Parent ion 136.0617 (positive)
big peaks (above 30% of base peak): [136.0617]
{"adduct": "[M+H]+", "neutral_mass": "135.0545", "candidate_formulas": "C5H5N5 (-0.5 ppm)", "formula": "C5H5N5", "instrument": "Orbitrap ID-X", "collision_energy": "15% (normalized)"}
